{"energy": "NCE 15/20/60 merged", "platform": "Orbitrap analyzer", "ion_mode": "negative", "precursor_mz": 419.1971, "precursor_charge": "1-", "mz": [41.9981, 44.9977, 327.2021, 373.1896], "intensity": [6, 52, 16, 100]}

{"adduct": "[M+HCOO]-", "neutral_mass": "374.1988", "formula": "C16H30N4O4S", "precursor_ion": "C17H31N4O6S-", "diagnostic_ions": "41.9981 = cyanate", "smiles": "N(CCOCCOCCN)C(=O)CCCCC1SCC2NC(=O)NC21"}
